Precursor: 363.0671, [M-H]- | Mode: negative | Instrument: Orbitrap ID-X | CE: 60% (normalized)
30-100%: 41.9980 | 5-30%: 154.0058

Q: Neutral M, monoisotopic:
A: 364.0745
Q: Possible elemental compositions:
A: C13H23ClF2O3S2 (-0.4 ppm), C18H18Cl2N2O2 (-0.4 ppm), C8H16Cl2F2N8O2 (+0.7 ppm), C14H10F2N6O4 (+3.3 ppm), C9H16F3N4O6P (-4.3 ppm); 69 CHNOPSFCl formulas within 5 ppm
Q: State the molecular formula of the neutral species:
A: C18H18Cl2N2O2
Q: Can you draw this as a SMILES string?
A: O=C(NCCCCNC(=O)c1cccc(Cl)c1)c1cccc(Cl)c1
